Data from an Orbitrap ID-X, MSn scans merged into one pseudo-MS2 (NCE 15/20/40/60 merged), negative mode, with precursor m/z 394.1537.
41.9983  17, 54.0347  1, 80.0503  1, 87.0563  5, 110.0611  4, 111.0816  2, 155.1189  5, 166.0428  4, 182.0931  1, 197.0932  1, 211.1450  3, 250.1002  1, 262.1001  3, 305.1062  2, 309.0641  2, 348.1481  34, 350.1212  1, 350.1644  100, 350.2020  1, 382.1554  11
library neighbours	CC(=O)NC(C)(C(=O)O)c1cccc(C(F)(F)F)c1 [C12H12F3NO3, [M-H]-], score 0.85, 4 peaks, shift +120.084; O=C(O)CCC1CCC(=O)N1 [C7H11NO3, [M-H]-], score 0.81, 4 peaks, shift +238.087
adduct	[M-H]-
formula	C19H26ClN3O4
rdbe	8
smiles	CCC(NC(=O)C1CCN(C(=O)N(C)C)CC1)(C(=O)O)c1ccc(Cl)cc1
